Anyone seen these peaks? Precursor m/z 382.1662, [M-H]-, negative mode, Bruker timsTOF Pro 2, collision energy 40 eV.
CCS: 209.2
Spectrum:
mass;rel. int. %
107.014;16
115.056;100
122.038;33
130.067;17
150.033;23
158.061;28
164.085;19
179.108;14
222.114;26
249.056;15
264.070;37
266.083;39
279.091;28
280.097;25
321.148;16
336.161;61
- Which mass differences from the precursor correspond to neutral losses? CH2O2 (formic acid (or H2O + CO)) to 336.161
- Elemental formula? C22H25NO5
- Identify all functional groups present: carboxylic acid; amide; methoxy; benzene ring
- Which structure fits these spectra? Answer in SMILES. COc1cc(C(=O)NC2(C(=O)O)Cc3ccccc3C2)ccc1OCC(C)C
